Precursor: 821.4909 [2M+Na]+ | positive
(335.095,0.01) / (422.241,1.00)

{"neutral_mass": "399.2522", "formula": "C23H33N3O3", "fragments": "422.241 C23H33N3NaO3+", "instrument": "Bruker timsTOF Pro 2", "collision_energy": "20/40/60 eV combined", "ccs": "290.6"}
